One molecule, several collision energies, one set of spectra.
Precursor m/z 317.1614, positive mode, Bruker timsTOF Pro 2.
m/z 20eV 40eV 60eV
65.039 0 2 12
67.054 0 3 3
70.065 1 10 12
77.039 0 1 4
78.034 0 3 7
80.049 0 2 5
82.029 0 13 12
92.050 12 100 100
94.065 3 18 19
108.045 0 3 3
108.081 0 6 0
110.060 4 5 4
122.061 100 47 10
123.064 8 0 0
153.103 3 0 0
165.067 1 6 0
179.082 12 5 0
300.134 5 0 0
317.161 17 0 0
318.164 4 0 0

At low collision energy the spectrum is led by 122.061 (C7H8NO+); at high energy, 92.050 (C6H6N+) takes over.
Anyone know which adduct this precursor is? [M+H]+
Propose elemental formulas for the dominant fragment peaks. 179.082 C9H11N2O2+, 122.061 C7H8NO+, 94.065 C6H8N+, 92.050 C6H6N+, 82.029 C4H4NO+, 70.065 C4H8N+
Formula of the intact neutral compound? C16H20N4O3
What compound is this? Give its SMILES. COc1ncccc1CNC(=O)N1CCCC1c1cc(C)no1
